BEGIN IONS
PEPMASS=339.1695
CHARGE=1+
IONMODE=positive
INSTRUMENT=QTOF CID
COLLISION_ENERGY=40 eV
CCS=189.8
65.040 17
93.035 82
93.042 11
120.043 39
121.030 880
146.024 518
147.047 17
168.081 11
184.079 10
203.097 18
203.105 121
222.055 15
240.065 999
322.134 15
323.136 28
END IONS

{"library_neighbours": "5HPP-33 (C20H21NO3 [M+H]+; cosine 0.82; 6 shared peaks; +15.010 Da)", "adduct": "[M+H]+", "candidate_formulas": "C12H26N4O5S (-0.5 ppm), C20H22N2O3 (-2.4 ppm), C12H24ClFN6O2 (-3.3 ppm), C21H20F2N2 (+8.2 ppm); 45 CHNOPSFCl formulas within 10 ppm", "formula": "C20H22N2O3", "smiles": "NC(=O)c1ccccc1NC(=O)c1cccc(OC2CCCCC2)c1"}
